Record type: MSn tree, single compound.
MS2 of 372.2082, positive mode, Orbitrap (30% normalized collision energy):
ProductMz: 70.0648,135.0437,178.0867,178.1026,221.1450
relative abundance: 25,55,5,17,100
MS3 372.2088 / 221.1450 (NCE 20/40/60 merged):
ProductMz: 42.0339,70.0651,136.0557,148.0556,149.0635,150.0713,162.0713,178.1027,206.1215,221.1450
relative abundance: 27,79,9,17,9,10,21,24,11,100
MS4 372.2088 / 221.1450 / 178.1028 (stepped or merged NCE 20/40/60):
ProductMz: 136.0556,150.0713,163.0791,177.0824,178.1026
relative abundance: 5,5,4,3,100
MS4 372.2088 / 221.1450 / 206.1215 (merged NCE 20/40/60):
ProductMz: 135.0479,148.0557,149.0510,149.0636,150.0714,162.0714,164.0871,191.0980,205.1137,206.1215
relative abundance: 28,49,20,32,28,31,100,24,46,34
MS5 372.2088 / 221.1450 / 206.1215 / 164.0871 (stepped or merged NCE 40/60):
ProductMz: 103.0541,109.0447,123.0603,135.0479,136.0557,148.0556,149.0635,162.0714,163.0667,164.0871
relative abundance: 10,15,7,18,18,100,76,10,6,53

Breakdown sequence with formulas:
C21H27FN3O2+, minus C8H9NO2 gives C13H18FN2+, minus C2H5N gives C11H13FN+
C21H27FN3O2+, minus C8H9NO2 gives C13H18FN2+, minus CH3 gives C12H15FN2+, minus C2H4N gives C10H11FN+
{"adduct": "[M+H]+", "formula": "C21H26FN3O2", "smiles": "COc1ccccc1C(=O)NC(C)c1cc(F)ccc1N1CCN(C)CC1", "name": "N-{1-[5-fluoro-2-(4-methylpiperazin-1-yl)phenyl]ethyl}-2-methoxybenzamide"}
